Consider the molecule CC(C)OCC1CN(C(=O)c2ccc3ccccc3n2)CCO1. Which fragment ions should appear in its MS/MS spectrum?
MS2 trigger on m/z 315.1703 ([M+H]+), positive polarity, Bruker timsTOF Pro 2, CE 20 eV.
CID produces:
STRONG (>30%): 273.1238 315.1707
MEDIUM (5-30%): 100.0765 128.0502 174.0559 199.0872 255.1131
WEAK (<5%): 156.0451
